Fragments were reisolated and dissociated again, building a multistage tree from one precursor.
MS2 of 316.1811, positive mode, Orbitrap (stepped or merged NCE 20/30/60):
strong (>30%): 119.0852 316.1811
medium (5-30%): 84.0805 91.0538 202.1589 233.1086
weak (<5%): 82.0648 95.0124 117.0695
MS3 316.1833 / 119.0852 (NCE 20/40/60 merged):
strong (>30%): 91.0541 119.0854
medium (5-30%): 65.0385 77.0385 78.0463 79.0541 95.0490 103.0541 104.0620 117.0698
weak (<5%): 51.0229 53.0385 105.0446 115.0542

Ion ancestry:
C18H23FN3O+, minus C9H12FN3O gives C9H11+
{"adduct": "[M+H]+", "formula": "C18H22FN3O", "smiles": "Cc1ccc(C)c(CN2CCC(Oc3ncc(F)cn3)CC2)c1"}
